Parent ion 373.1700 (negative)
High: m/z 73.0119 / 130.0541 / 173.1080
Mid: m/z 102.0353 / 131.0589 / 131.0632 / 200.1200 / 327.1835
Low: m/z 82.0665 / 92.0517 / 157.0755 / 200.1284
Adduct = [M-H]-
Neutral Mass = 374.1776
Formula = C19H26N4O2S
Smiles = CC1CN(C(=O)Nc2cnn(-c3ccccc3)c2C(C)C)CCS(=O)C1
Instrument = Bruker timsTOF Pro 2
Collision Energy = 40 eV
Ccs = 205.6
